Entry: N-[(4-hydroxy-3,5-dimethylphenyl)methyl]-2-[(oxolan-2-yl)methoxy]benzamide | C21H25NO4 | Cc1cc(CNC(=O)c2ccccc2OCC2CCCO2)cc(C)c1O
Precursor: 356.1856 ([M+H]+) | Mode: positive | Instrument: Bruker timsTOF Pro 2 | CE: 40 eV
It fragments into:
- +++, over 30%: 135.081 [C9H11O+]
- ++, 5 to 30%: 83.050 [C5H7O+],123.045 [C7H7O2+],187.076 [C12H11O2+]
- +, up to 5%: 87.044 [C4H7O2+],91.055 [C7H7+],121.029 [C7H5O2+],159.045 [C10H7O2+],159.081 [C11H11O+],205.087 [C12H13O3+]
Ion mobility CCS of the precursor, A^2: 193.3
